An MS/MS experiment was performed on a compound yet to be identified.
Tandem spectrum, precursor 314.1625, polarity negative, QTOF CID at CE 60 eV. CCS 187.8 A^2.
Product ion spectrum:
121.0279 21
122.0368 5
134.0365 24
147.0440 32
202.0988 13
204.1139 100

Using [M-H]-, the arithmetic 314.1625 + 1.0073 gives 315.1698 Da for M.
Elemental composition C16H21N5O2 (+0.8 ppm, RDBE 9), picked from 24 formulas within 10 ppm.
Annotated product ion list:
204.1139 C11H14N3O-, loss of C5H6N2O
134.0365 C6H4N3O-, loss of C10H16N2O
122.0368 C5H4N3O-, loss of C11H16N2O
Interpreted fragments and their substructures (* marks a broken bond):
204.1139 *C(=O)Nc1cc(C2CCCCCC2)[nH]n1
All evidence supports C16H21N5O2 with the connectivity Cn1nc(C(=O)Nc2cc(C3CCCCCC3)[nH]n2)ccc1=O.
